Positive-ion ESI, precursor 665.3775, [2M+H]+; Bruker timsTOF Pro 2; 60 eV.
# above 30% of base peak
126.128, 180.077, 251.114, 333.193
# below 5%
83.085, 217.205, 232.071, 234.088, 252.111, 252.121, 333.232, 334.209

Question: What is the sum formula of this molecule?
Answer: C17H24N4O3
Question: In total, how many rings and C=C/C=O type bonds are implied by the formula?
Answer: 8
Question: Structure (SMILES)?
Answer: C(=O)(CN(C)C1CCCCC1)Nc1cc(C(N)=O)cc(C(N)=O)c1
Question: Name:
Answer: 5-{2-[cyclohexyl(methyl)amino]acetamido}benzene-1,3-dicarboxamide
